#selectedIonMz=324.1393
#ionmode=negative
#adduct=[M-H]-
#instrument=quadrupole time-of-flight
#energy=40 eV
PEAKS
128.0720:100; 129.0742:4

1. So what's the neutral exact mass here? 325.1460
2. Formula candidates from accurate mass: C15H23N3O3S (+1.7 ppm), C10H24ClN7OS (+4.4 ppm), C15H20FN3O4 (+8.6 ppm), C12H25Cl2N5O (+9.1 ppm); 37 CHNOPSFCl formulas within 10 ppm
3. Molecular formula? C15H23N3O3S
4. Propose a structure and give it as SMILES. O=C(NCc1nc(C(C)(C)C)cs1)N1CCC(C(=O)O)CC1
